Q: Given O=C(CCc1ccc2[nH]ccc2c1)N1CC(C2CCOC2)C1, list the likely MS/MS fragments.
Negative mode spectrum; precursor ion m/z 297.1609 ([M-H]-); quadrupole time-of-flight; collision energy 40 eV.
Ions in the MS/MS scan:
strong (>30%): 129.0588 [C9H7N-] 142.0661 [C10H8N-] 297.1589 [C18H21N2O2-]
medium (5-30%): 116.0497 [C8H6N-] 120.0817 [C8H10N-] 128.0489 [C9H6N-] 168.1013 [C9H14NO2-]
weak (<5%): 157.0769 [C10H9N2-]
CCS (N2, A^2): 166.0
